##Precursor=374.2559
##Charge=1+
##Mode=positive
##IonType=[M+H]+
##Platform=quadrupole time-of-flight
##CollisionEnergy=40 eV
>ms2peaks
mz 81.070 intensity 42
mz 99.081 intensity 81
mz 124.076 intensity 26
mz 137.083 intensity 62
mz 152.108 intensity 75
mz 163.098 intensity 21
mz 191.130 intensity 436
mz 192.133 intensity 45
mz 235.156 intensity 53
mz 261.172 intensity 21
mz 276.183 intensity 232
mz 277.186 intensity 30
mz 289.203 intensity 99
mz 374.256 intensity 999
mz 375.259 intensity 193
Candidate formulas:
C11H33FN9O2P (+2.0 ppm), C20H31N5O2 (+2.3 ppm), C20H36FNO2S (+9.5 ppm); 20 CHNOPSFCl formulas within 10 ppm
Suggest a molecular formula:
C20H31N5O2
MS2 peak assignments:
289.203 C16H25N4O+; 276.183 C14H22N5O+; 191.130 C10H15N4+
Structure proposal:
c1(N2CCC(N3CCCC3=O)CC2)nnc(C2CC2)n1CC1CCCCO1
